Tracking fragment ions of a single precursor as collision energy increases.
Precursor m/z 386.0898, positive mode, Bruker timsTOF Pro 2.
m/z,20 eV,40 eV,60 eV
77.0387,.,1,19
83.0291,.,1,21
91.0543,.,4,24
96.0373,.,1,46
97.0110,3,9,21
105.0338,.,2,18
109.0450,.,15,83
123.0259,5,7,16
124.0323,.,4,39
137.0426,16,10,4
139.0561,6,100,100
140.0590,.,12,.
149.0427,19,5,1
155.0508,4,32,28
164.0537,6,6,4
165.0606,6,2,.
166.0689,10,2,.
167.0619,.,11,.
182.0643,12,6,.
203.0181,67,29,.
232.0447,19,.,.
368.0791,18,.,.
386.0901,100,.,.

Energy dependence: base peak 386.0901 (C17H21FNO4S2+) at low CE -> 139.0561 (C8H8FO+) at high CE.
1. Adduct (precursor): [M+H]+
2. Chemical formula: C17H20FNO4S2
3. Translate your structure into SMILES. COc1ccc(S(=O)(=O)N2CC(CO)C(c3ccsc3)C2)c(C)c1F
